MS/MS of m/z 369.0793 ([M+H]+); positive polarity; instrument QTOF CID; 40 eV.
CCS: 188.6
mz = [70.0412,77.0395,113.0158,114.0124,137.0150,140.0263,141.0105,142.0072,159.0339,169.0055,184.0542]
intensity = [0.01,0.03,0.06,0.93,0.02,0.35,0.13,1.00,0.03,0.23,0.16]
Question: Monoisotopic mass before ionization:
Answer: 368.0710
Question: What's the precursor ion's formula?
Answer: C15H18ClN4O3S+
Question: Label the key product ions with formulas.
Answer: 184.0542 C7H10N3OS+; 169.0055 C8H6ClO2+; 159.0339 C4H7N4OS+; 142.0072 C4H4N3OS+; 141.0105 C7H6ClO+; 140.0263 C7H7ClN+; 114.0124 C3H4N3S+; 113.0158 C6H6Cl+
Question: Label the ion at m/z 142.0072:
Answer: C4H4N3OS+
Question: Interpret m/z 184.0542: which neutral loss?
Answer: C8H8ClNO2
Question: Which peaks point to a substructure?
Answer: 77.0395 = phenyl
Question: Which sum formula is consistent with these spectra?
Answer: C15H17ClN4O3S
Question: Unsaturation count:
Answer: 9
Question: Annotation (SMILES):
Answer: CC(C)n1cnnc1SCC(=O)NC(C(=O)O)c1ccc(Cl)cc1
